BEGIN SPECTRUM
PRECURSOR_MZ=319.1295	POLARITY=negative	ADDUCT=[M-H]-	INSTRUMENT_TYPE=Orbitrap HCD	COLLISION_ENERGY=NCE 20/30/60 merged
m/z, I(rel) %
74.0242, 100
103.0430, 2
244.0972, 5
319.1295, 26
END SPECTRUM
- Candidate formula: C16H20N2O5
- Which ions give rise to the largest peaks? 244.0972 C14H14NO3-; 74.0242 C2H4NO2-
- Structure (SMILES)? O=C(O)CNC(=O)Cc1ccc(NC(=O)C2CCCCO2)cc1
